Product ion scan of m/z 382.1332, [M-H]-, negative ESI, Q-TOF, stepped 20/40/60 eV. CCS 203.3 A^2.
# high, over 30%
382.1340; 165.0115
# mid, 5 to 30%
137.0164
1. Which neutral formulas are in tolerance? C21H22ClN3O2 (+1.1 ppm), C20H22N3O3P (+1.6 ppm), C19H21N5O2S (-2.9 ppm), C24H18FN3O (-7.6 ppm), C19H23F2NO3S (+9.9 ppm); 100 CHNOPSFCl formulas within 10 ppm
2. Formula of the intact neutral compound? C21H22ClN3O2
3. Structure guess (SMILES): Cc1c(C(=O)NCC2CCN(c3ccncc3)CC2)oc2ccc(Cl)cc12
